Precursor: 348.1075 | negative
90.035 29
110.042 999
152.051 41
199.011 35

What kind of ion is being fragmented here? [M-H]-. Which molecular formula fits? C18H20FNO3S. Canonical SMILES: CC(C)Oc1ccccc1CS(=O)CC(=O)Nc1cccc(F)c1. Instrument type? Bruker timsTOF Pro 2. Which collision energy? stepped 20/40/60 eV. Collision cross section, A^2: 179.4.
